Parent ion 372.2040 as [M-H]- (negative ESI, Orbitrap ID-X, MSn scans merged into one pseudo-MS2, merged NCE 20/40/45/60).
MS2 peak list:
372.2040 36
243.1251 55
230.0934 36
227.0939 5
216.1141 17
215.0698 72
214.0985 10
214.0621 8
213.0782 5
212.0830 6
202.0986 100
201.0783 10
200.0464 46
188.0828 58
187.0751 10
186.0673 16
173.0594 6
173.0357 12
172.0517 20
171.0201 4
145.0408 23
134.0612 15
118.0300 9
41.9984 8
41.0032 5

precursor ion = C19H26N5O3-
fragments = 243.1251 C13H15N4O-; 230.0934 C12H12N3O2-; 216.1141 C12H14N3O-; 215.0698 C11H9N3O2-; 202.0986 C11H12N3O-; 188.0828 C10H10N3O-; 172.0517 C9H6N3O-; 145.0408 C8H5N2O-
formula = C19H27N5O3
smiles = Cc1nn(C)c2[nH]c(=O)c(CCC(=O)NCC(=O)N3CCCCC3)c(C)c12
